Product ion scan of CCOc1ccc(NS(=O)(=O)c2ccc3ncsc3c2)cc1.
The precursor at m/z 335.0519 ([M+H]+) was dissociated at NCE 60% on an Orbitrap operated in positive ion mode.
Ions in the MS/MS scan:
80.049 / 3 C5H6N+
108.044 / 55 C6H6NO+
109.052 / 100 C6H7NO+
137.083 / 44 C8H11NO+
